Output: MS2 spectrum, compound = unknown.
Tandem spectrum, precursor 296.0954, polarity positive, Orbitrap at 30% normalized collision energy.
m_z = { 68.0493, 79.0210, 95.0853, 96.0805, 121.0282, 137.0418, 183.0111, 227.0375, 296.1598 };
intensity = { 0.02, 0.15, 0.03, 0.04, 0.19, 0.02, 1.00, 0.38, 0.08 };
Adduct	[M+H]+
Neutral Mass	295.0878
Precursor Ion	C14H18NO4S+
Fragments	227.0375 C10H11O4S+; 183.0111 C8H7O3S+; 121.0282 C7H5O2+
Formula	C14H17NO4S
Rdbe	7
Groups	amide; benzene ring; morpholine
Smiles	CS(=O)(=O)c1ccc(C(=O)N2CCOCC23CC3)cc1
Name	4-(4-methanesulfonylbenzoyl)-7-oxa-4-azaspiro[2.5]octane
